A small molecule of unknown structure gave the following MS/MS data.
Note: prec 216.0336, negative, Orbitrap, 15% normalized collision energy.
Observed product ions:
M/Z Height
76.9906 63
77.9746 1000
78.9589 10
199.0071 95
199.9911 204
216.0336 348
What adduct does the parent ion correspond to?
[M-H]-
What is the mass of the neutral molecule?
217.0416
What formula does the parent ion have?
C7H8FN3O2P-
Exercise: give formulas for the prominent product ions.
199.0071 C7H5FN2O2P-, 76.9906 H2N2OP-
What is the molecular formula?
C7H9FN3O2P
Annotated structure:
NP(N)(=O)NC(=O)c1ccc(F)cc1
Record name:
Flurofamide
